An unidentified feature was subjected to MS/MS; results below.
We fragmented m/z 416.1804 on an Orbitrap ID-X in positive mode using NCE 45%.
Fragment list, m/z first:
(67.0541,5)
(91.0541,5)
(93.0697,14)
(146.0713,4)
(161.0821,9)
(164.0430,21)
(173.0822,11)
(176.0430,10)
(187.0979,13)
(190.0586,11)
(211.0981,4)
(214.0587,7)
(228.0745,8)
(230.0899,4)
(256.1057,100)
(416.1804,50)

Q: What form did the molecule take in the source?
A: [M+H]+
Q: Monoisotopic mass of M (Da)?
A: 415.1732
Q: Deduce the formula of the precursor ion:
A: C20H21F3N7+
Q: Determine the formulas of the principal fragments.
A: 256.1057 C12H13F3N3+, 190.0586 C7H7F3N3+, 187.0979 C10H11N4+, 164.0430 C5H5F3N3+, 93.0697 C7H9+
Q: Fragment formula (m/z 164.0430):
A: C5H5F3N3+
Q: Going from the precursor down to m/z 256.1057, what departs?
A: C8H8N4
Q: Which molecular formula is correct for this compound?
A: C20H20F3N7
Q: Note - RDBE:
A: 13
Q: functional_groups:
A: aniline nitrogen, pyridine, pyrrolidine, pyrimidine, trifluoromethyl
Q: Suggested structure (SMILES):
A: Cc1nc(N2CC3CC(C)N(c4nccc(C(F)(F)F)n4)C3C2)c2ccncc2n1
